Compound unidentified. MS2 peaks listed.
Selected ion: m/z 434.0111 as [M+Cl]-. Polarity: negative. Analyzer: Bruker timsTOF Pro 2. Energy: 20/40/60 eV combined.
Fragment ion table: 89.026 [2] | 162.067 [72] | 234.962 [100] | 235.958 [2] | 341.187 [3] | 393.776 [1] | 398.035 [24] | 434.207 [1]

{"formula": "C17H13ClF3N3OS", "smiles": "FC(F)(F)c1ccc2c(Cl)c(C(=O)NC3CCc4cn[nH]c4C3)sc2c1"}
